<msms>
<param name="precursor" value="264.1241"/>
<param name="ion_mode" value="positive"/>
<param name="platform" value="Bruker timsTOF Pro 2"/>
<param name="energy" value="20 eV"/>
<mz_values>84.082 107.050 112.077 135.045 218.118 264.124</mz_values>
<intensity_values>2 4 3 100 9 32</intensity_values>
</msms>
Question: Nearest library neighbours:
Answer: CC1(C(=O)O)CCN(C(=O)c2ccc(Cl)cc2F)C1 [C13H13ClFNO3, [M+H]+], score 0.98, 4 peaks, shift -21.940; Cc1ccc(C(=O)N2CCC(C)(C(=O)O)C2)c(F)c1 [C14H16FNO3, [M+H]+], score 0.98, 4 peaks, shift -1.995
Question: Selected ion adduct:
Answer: [M+H]+
Question: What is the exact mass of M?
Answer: 263.1158
Question: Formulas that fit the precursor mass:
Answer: C15H13N5 (-1.0 ppm), C14H17NO4 (+4.0 ppm), C9H18ClN5O2 (+7.3 ppm), C7H14FN7O3 (+9.9 ppm); 16 CHNOPSFCl formulas within 10 ppm
Question: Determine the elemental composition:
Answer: C14H17NO4
Question: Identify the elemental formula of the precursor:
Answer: C14H18NO4+
Question: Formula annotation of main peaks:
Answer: 218.118 C13H16NO2+; 135.045 C8H7O2+; 107.050 C7H7O+
Question: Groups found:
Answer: carboxylic acid; amide; methoxy; benzene ring; pyrrolidine
Question: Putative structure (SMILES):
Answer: COc1cccc(C(=O)N2CCC(C)(C(=O)O)C2)c1
